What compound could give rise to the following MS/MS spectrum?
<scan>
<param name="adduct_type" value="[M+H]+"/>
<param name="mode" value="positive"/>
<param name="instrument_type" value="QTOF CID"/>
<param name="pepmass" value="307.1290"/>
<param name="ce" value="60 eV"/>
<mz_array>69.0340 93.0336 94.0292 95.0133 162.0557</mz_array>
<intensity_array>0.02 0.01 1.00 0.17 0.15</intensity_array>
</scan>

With [M+H]+ as the ion type, we get M = 307.1290 - 1.0073 = 306.1217.
Accurate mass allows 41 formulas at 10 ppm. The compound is C15H18N2O5 (+0.5 ppm, 8 rings plus double bonds).
Formulas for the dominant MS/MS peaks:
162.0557 C9H8NO2+, loss of C6H11NO3
95.0133 C5H3O2+, loss of C10H16N2O3
94.0292 C5H4NO+, loss of C10H15NO4
Rough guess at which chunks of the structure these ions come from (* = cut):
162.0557 *Cc1nc(-c2ccco2)oc1C
94.0292 *Cc1nc(*)oc1C
Record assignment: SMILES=COC(=O)C(C)N(C)C(=O)Cc1nc(-c2ccco2)oc1C; formula=C15H18N2O5
